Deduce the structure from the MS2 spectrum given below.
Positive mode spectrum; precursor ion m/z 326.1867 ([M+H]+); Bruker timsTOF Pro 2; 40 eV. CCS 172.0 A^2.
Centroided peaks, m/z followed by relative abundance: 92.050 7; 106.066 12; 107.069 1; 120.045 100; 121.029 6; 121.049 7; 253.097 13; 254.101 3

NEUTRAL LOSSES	C4H11N (diethylamine) to 253.097
FORMULA	C19H23N3O2
GROUPS	amide; benzene ring; pyridine
SMILES	CCN(CC)C(=O)c1ccc(NC(=O)CCc2ccncc2)cc1
